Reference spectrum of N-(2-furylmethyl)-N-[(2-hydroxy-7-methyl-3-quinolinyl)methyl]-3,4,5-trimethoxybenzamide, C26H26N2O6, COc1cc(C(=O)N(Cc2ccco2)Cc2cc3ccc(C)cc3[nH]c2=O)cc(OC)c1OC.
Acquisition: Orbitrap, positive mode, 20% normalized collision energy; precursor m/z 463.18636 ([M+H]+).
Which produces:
mass/charge | int | Annotation
81.03328 | 481 | C5H5O+
172.07553 | 1000 | C11H10NO+
189.10220 | 44 | C11H13N2O+
195.06493 | 113 | C10H11O4+
215.08140 | 262 | C12H11N2O2+
240.10141 | 80 | 
252.10147 | 102 | C16H14NO2+
275.09120 | 435 | C15H15O5+
366.13309 | 190 | C21H20NO5+
463.18628 | 30 | C26H27N2O6+
